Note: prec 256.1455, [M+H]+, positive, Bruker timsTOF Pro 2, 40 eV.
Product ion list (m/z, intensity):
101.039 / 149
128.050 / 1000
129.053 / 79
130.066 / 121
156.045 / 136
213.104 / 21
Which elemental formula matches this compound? C15H17N3O
Write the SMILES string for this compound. CN1CCN(C(=O)c2ccnc3ccccc23)CC1
